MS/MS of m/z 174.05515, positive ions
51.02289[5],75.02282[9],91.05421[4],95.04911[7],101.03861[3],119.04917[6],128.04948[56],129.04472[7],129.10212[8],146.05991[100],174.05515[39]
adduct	[M+H]+
formula	C10H7NO2
fragments	146.05991 C9H8NO+, 128.04948 C9H6N+
class	Quinolines and derivatives / Quinoline carboxylic acids
smiles	c1cccc2nc(C(=O)O)ccc12
name	Quinoline-2-carboxylic acid
instrument	Orbitrap ID-X, MSn scans merged into one pseudo-MS2
collision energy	stepped or merged NCE 20/30/40/60
